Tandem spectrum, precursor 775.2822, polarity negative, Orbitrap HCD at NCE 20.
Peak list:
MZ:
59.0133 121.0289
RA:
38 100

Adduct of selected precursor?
[M+HCOO]-
Anyone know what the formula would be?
C37H46O15
MS2 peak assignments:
121.0289 C7H5O2-; 59.0133 C2H3O2-
Which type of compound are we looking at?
Organic acids and derivatives > Carboxylic acids and derivatives
Origin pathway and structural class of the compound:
Terpenoids > Diterpenoids
Compound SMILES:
C1(OC(C)=O)C(OC(=O)c2ccccc2)C(OC(C)=O)C(=C)C(OC(C)=O)C2C(OC(C)=O)C(C)CC2(OC(C)=O)C2(O)OC(C(=O)C2C)C1(C)C
Assigned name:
Kansuinin A
Typical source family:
Euphorbiaceae
